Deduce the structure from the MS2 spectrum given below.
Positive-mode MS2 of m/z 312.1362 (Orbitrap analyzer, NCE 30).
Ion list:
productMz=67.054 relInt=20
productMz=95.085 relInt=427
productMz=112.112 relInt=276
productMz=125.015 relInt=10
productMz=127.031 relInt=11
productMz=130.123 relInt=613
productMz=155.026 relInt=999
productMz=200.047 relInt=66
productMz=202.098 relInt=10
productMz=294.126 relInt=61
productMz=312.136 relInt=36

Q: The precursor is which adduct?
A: [M+H]+
Q: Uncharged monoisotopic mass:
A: 311.1288
Q: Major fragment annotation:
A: 200.047 C9H11ClNO2+; 155.026 C8H8ClO+; 130.123 C7H16NO+; 112.112 C7H14N+; 95.085 C7H11+
Q: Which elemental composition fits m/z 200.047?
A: C9H11ClNO2+
Q: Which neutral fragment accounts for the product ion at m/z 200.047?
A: C7H12O
Q: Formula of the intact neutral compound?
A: C16H22ClNO3
Q: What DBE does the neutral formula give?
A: 6
Q: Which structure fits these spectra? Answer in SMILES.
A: c1(OC)ccc(Cl)cc1CC(=O)NC1CCCCC1CO
